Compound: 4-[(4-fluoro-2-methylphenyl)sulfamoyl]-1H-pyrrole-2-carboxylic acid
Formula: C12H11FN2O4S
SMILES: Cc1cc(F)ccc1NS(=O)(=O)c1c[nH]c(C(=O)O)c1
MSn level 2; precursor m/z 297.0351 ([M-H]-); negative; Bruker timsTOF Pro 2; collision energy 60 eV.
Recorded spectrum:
mass/charge	Relative (%)
149.0513	48
148.0573	12
147.0501	9
134.0399	5
129.9944	4
128.9897	6
128.9850	4
128.0505	3
125.0125	3
124.0564	82
109.0175	37
104.0496	3
81.0218	100
66.0349	32
65.0265	14
64.0188	25
63.9611	8
Collision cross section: 157.6
